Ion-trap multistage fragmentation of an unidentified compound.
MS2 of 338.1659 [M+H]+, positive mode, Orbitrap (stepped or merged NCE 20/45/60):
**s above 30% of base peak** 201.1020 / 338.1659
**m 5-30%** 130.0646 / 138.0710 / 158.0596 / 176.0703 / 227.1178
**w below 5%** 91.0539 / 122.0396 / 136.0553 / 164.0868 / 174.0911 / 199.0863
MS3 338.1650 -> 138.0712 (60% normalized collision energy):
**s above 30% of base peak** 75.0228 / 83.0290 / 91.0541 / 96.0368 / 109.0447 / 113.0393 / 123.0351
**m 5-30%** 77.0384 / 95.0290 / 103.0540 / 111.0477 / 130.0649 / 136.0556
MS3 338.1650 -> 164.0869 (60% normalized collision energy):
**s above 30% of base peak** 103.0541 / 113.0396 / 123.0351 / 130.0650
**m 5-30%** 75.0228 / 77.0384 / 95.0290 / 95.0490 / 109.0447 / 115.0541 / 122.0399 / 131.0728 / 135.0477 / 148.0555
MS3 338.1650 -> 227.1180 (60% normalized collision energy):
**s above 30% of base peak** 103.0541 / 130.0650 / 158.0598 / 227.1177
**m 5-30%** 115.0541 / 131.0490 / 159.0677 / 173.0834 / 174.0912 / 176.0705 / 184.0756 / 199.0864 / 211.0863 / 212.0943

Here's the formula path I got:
C20H21FN3O+ -(C12H12N2O)-> C8H9FN+
C20H21FN3O+ -(C10H10N2O)-> C10H11FN+
C20H21FN3O+ -(C6H6FN)-> C14H15N2O+
Proposed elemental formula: C20H20FN3O. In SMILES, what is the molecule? Cc1cc(N2CCN(c3ccc(F)cc3)CC2)nc2cc(O)ccc12.
